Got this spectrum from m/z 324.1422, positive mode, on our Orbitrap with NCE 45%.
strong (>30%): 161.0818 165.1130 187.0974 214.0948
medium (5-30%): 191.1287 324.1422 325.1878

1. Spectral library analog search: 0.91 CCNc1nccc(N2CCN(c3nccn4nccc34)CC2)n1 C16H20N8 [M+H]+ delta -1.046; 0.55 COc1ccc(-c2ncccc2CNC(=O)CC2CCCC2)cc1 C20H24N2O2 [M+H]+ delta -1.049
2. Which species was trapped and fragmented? [M+Na]+
3. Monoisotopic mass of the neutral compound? 301.1539
4. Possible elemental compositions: C10H19F4N5O (+1.3 ppm), C14H23NO6 (+1.5 ppm), C15H19N5O2 (-3.0 ppm); 12 CHNOPSFCl formulas within 5 ppm
5. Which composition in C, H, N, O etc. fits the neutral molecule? C15H19N5O2
6. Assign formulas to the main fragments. 214.0948 C10H13N3NaO+
7. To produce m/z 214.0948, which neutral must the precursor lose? C5H6N2O
8. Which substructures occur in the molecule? amide; piperidine; pyrazole
9. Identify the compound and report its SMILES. Cc1ccc(OC2CCCN(C(=O)Cn3cccn3)C2)nn1
